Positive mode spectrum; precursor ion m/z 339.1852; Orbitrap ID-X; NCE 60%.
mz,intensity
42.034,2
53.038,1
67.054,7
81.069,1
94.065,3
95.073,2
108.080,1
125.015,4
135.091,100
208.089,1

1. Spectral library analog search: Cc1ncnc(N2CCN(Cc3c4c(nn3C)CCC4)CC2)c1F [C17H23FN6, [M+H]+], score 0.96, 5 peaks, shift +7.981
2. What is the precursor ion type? [M+H]+
3. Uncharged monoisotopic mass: 338.1776
4. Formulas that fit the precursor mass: C17H32Cl2O2 (0.0 ppm), C16H26N4O2S (+0.8 ppm), C13H27FN4O3S (-2.6 ppm); 18 CHNOPSFCl formulas within 5 ppm
5. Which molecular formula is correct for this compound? C16H26N4O2S
6. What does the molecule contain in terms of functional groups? tertiary amine, sulfonamide, pyrazole
7. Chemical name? 1-(cyclopropanesulfonyl)-4-({2-methyl-2H,4H,5H,6H-cyclopenta[c]pyrazol-3-yl}methyl)-1,4-diazepane
8. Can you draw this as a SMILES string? Cn1nc2c(c1CN1CCCN(S(=O)(=O)C3CC3)CC1)CCC2
